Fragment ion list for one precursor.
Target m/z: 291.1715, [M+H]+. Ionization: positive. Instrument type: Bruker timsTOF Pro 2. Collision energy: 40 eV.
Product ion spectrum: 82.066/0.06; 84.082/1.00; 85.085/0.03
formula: C16H22N2O3
smiles: COC(=O)C(Cc1ccccc1)NC(=O)C1CCCN1C
